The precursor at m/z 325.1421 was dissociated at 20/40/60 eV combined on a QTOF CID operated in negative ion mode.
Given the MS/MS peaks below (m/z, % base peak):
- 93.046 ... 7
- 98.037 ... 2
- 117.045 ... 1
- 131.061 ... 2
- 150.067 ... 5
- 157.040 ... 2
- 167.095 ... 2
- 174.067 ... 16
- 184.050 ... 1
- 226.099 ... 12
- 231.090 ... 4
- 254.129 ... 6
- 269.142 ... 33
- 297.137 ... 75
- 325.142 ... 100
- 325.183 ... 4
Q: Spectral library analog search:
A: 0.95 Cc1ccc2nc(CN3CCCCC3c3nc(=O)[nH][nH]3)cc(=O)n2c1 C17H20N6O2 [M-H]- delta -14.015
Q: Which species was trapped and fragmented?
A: [M-H]-
Q: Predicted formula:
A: C16H18N6O2
Q: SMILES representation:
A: O=c1nc(C2CCCCN2Cc2cc(=O)n3ccccc3n2)[nH][nH]1
